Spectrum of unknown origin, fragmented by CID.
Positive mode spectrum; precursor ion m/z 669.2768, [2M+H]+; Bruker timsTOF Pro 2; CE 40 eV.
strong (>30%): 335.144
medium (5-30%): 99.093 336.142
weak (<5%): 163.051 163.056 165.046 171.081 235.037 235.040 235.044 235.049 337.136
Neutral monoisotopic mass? 334.1351
Composition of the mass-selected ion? C34H45N4O6S2+
Top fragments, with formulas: 99.093 C5H11N2+
Q: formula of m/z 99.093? C5H11N2+
Anyone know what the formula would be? C17H22N2O3S
What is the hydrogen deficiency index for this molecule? 8
Anyone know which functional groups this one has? tertiary amine; sulfonamide; benzene ring; piperazine
Structure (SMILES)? CCOc1ccc(S(=O)(=O)N2CCN(C)CC2)c2ccccc12
